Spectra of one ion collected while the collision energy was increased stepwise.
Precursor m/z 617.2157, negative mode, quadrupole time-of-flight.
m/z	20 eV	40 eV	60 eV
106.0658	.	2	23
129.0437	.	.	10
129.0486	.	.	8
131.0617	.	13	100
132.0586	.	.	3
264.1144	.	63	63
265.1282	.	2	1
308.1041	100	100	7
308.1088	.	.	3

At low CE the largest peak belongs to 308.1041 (C17H14N3O3-); by high CE, 131.0617 (C8H7N2-) is largest.
adduct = [2M-H]-
fragments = 308.1041 C17H14N3O3-, 264.1144 C16H14N3O-, 131.0617 C8H7N2-, 106.0658 C7H8N-
formula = C17H15N3O3
smiles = Cc1cc(NC(=O)Cc2c[nH]c3ncccc23)ccc1C(=O)O
